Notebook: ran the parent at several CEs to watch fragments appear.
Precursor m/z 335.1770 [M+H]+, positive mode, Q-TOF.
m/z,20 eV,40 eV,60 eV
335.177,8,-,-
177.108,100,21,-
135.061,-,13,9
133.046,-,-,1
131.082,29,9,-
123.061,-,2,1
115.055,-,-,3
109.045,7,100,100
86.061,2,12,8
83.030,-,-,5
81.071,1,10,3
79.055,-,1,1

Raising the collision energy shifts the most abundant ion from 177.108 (C12H14F+) to 109.045 (C7H6F+).
FRAGMENTS	177.108 C12H14F+; 135.061 C9H8F+; 131.082 C5H11N2O2+; 109.045 C7H6F+; 86.061 C4H8NO+; 81.071 C6H9+
FORMULA	C18H23FN2O3
SMILES	NC(=O)C1CN(C(=O)C2(c3cccc(F)c3)CCCCC2)CCO1
